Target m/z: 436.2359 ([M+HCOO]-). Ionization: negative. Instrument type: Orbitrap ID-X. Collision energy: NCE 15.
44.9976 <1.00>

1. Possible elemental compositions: C20H38FNOS2 (-0.5 ppm), C23H29N5O (+1.2 ppm), C23H37NS2 (+2.4 ppm), C15H33N7O3S (+2.9 ppm); 18 CHNOPSFCl formulas within 5 ppm
2. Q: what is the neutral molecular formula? C23H29N5O
3. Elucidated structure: Cc1ccc(-c2cc3c(N4CCC(C(=O)NC(C)C)CC4)nccn3n2)c(C)c1
4. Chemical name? 1-[2-(2,4-DIMETHYLPHENYL)PYRAZOLO[1,5-A]PYRAZIN-4-YL]-N-(PROPAN-2-YL)PIPERIDINE-4-CARBOXAMIDE
